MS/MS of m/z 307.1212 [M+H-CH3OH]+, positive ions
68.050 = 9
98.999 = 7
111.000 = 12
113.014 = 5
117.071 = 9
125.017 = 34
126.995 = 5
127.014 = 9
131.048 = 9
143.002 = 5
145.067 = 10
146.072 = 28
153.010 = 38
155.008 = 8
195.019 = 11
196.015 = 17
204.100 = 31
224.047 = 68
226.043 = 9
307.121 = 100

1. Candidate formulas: C12H20F2N4O5 (-0.1 ppm), C17H23ClN2O3 (+1.2 ppm), C11H23F4N2O3P (+5.6 ppm); 52 CHNOPSFCl formulas within 10 ppm
2. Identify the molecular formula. C17H23ClN2O3
3. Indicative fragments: 125.017 = chlorobenzyl
4. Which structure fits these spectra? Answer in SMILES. COC1(CNC(=O)N2CCC(Oc3ccccc3Cl)C2)CCC1
5. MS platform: Bruker timsTOF Pro 2
6. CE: stepped 20/40/60 eV
7. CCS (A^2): 167.7
